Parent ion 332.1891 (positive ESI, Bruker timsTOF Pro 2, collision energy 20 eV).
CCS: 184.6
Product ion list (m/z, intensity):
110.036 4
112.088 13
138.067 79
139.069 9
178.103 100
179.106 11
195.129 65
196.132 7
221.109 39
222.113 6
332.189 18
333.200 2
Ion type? [M+H]+
Formula: C17H22FN5O
Deduced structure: CCn1nccc1NC(=O)NC1CCCN(c2ccccc2F)C1
